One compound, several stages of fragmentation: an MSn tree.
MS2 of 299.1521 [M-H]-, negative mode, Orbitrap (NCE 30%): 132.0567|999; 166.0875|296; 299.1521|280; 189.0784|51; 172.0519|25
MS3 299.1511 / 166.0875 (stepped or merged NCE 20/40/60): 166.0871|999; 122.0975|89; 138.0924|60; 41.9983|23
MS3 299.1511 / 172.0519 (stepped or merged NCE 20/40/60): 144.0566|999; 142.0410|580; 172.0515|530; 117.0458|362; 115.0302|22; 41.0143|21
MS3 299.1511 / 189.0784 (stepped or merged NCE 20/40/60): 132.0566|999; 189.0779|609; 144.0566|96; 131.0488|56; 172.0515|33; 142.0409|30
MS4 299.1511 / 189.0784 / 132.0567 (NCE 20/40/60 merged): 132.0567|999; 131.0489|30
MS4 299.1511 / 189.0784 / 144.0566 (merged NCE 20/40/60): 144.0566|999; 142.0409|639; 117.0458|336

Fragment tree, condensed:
C16H19N4O2-, minus C7H7N3 gives C9H12NO2-
C16H19N4O2-, minus C7H13NO gives C9H6N3O-
C16H19N4O2-, minus C7H10O gives C9H9N4O-, minus C2H3NO gives C7H6N3-
C16H19N4O2-, minus C7H10O gives C9H9N4O-, minus CH3NO gives C8H6N3-
formula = C16H20N4O2
smiles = O=C(CNC(=O)C1CCCCC1)Nc1nc2ccccc2[nH]1
